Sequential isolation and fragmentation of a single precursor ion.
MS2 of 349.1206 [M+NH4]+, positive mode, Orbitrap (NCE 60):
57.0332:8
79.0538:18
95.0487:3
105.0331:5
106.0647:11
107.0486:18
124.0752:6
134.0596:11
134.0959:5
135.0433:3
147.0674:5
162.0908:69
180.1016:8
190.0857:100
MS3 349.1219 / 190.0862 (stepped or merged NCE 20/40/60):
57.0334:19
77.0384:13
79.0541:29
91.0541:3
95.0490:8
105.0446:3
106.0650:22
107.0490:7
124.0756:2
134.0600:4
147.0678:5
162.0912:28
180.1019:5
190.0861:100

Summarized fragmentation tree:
C17H21N2O4S+, minus C6H9NO2S gives C11H12NO2+
1. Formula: C17H17NO4S
2. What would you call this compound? 2-oxo-2-(2-thienyl)ethyl 4-methyl-3-(propionylamino)benzoate
3. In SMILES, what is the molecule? CCC(=O)Nc1cc(C(=O)OCC(=O)c2cccs2)ccc1C
